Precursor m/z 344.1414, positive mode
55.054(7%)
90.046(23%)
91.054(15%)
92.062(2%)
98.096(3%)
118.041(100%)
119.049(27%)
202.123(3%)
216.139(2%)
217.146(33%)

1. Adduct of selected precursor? [M+H]+
2. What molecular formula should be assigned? C20H22ClNO2
3. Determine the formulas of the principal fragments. 217.146 C14H19NO+, 119.049 C8H7O+, 98.096 C6H12N+, 91.054 C7H7+, 90.046 C7H6+, 55.054 C4H7+
4. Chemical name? 2-chlorophenyl 3-[(2-methyl-1-piperidinyl)carbonyl]benzyl ether
5. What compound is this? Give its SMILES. CC1CCCCN1C(=O)c1cccc(COc2ccccc2Cl)c1
6. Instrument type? Orbitrap ID-X
7. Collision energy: 60% (normalized)
